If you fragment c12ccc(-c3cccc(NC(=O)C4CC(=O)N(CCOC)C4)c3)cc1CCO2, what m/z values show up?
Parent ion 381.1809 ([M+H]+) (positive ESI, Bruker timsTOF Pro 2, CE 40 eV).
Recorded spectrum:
(82.066 13) = C5H8N+, (88.076 35) = C4H10NO+, (110.061 100) = C6H8NO+, (138.056 11) = C7H8NO2+, (212.108 22) = C14H14NO+, (224.108 34) = C15H14NO+, (276.104 18) = C18H14NO2+, (288.103 19) = C19H14NO2+, (294.114 12) = C18H16NO3+, (305.129 10) = C19H17N2O2+, (349.156 60) = C21H21N2O3+
Ion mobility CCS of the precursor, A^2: 203.2
